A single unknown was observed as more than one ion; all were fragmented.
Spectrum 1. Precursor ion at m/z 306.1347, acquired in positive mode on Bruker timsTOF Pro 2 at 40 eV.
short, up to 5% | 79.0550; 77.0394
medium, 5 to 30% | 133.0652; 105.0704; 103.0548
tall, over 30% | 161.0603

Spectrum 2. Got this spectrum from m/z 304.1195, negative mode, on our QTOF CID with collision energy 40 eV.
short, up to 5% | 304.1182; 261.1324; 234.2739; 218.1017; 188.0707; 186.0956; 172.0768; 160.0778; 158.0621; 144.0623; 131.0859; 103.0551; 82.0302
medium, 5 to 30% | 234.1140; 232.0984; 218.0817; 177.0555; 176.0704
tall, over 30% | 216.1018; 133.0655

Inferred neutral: 305.1274 from 306.1347 as [M+H]+; 305.1268 from 304.1195 as [M-H]-
Q: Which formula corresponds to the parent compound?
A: C16H19NO5
Q: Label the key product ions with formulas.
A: from the [M+H]+ precursor, 161.0603 C10H9O2+; 133.0652 C9H9O+; 105.0704 C8H9+; 103.0548 C8H7+
Q: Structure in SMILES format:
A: CC1CN(C(=O)c2ccc3c(c2)CCOC3)CC(C(=O)O)O1
Q: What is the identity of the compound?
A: rac-(2R,6R)-4-(3,4-dihydro-1H-2-benzopyran-6-carbonyl)-6-methylmorpholine-2-carboxylic acid
